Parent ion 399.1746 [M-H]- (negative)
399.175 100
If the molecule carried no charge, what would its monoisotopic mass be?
400.1821
Which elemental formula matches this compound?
C22H28N2O3S
Which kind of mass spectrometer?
Orbitrap ID-X
CE:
20% (normalized)
